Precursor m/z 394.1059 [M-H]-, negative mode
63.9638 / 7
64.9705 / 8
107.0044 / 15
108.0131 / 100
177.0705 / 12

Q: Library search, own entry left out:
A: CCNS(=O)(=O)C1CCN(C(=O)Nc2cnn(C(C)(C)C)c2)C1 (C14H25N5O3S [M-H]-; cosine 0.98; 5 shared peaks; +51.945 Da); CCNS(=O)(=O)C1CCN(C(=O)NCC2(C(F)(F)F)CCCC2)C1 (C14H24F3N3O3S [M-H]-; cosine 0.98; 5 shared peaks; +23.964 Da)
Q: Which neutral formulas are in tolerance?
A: C13H23ClFN7S2 (+0.7 ppm), C10H26N3O9PS (+1.1 ppm), C15H20F3N3O4S (+1.3 ppm), C10H15F6N7O3 (-2.2 ppm), C9H18F4N7O4P (+9.6 ppm); 159 CHNOPSFCl formulas within 10 ppm
Q: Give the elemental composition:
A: C15H20F3N3O4S
Q: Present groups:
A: sulfonamide; urea; benzene ring; pyrrolidine; aryl fluoride
Q: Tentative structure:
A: CCNS(=O)(=O)C1CCN(C(=O)NCc2ccc(OC(F)F)c(F)c2)C1
Q: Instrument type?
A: Bruker timsTOF Pro 2
Q: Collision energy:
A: 60 eV
Q: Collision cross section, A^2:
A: 196.2
